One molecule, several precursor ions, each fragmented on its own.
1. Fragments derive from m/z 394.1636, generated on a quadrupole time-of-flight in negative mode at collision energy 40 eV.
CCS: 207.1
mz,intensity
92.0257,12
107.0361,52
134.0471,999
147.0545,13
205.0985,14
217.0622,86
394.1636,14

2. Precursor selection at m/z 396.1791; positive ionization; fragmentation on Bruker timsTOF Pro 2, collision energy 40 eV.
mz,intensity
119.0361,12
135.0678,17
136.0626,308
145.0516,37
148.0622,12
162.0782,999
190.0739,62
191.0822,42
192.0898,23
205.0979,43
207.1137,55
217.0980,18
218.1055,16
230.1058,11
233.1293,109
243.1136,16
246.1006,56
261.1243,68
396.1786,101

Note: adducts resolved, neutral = 395.1709 from 394.1636 as [M-H]-; 395.1718 from 396.1791 as [M+H]+.
Question: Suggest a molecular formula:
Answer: C19H21N7O3
Question: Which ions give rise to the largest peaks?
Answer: from the [M+H]+ precursor, 261.1243 C14H17N2O3+; 233.1293 C13H17N2O2+; 190.0739 C8H8N5O+; 162.0782 C7H8N5+; 136.0626 C5H6N5+
Question: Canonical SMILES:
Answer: COc1cc(NC(=O)C(C)n2cnc3c(N)ncnc32)ccc1N1CCCC1=O
Question: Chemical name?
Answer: 2-(6-amino-9H-purin-9-yl)-N-[3-methoxy-4-(2-oxopyrrolidin-1-yl)phenyl]propanamide
